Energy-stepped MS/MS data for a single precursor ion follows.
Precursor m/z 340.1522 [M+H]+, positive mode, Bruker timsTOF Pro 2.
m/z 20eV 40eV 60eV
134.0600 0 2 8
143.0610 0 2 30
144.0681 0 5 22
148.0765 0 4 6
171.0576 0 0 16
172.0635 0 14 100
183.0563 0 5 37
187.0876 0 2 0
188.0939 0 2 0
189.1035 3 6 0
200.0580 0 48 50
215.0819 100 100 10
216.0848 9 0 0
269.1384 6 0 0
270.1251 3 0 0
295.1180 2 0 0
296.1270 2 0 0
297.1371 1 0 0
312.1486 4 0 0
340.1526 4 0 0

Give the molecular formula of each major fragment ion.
215.0819 C12H11N2O2+; 183.0563 C11H7N2O+; 171.0576 C10H7N2O+; 144.0681 C9H8N2+; 143.0610 C9H7N2+
Molecular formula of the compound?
C16H17N7O2
Top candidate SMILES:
COc1ccccc1-n1ncc(C(=O)NC2(c3nnn[nH]3)CC2)c1C
